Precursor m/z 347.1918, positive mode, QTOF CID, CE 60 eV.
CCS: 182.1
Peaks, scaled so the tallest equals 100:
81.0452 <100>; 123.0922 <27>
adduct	[M+H]+
candidate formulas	C15H27FN4O2S (+1.9 ppm), C22H28ClF (-5.3 ppm), C17H28ClFN2O2 (+6.3 ppm); 40 CHNOPSFCl formulas within 10 ppm
formula	C15H27FN4O2S
fragments	123.0922 C7H11N2+, 81.0452 C4H5N2+
smiles	CCCn1cc(CN2CCCN(S(=O)(=O)CCCF)CC2)cn1
name	1-(3-fluoropropanesulfonyl)-4-[(1-propyl-1H-pyrazol-4-yl)methyl]-1,4-diazepane
